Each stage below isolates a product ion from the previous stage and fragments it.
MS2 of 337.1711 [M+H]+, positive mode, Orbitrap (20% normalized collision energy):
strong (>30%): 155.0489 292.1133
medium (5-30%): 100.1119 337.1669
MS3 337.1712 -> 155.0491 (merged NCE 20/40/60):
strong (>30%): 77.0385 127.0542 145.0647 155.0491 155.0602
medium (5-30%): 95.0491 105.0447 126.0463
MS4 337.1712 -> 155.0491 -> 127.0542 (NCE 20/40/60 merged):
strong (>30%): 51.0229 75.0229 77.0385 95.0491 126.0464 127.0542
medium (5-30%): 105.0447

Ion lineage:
C21H22FN2O+ -(C10H15FN2)-> C11H7O+ -(CO)-> C10H7+
- Determine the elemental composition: C21H21FN2O
- Elucidated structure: C(NC(=O)c1ccc2ccccc2c1)C(c1ccc(F)cc1)N(C)C
